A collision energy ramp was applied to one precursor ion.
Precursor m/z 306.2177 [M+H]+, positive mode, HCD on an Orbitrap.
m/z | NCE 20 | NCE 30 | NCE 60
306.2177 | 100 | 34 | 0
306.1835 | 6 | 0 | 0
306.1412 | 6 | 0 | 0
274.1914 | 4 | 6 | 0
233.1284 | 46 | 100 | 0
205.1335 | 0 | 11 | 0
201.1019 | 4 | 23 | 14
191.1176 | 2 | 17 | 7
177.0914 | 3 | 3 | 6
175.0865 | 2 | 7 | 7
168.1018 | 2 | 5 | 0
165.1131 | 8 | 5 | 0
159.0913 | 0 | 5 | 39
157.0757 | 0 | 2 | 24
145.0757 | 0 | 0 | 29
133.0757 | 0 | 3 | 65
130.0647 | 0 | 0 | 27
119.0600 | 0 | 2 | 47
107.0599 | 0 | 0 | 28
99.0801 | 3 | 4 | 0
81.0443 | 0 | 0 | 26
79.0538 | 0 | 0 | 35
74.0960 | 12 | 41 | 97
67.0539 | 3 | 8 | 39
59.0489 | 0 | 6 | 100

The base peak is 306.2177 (C17H28N3O2+) when the collision energy is low and 59.0489 (C3H7O+) when it is high.
Fragments: 233.1284 C13H17N2O2+; 205.1335 C12H17N2O+; 201.1019 C12H13N2O+; 191.1176 C11H15N2O+; 159.0913 C10H11N2+; 157.0757 C10H9N2+; 145.0757 C9H9N2+; 133.0757 C8H9N2+
Formula: C17H27N3O2
Name: N,N-diethyl-1-[1-(2-methoxyethyl)-1H-pyrazol-5-yl]bicyclo[2.1.1]hexane-5-carboxamide
Smiles: CCN(CC)C(=O)C1C2CCC1(c1ccnn1CCOC)C2
